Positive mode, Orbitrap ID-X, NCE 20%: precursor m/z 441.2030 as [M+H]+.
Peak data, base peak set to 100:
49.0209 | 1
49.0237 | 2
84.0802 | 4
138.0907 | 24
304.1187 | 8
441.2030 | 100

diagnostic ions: 84.0802 = tetrahydropyridinium (piperidine type)
formula: C25H24N6O2
rdbe: 17
smiles: Nc1ncnc2c1c(-c1ccc(Oc3ccccc3)cc1)nn2C1CCCN(C(=O)C=C)C1
name: Ibrutinib
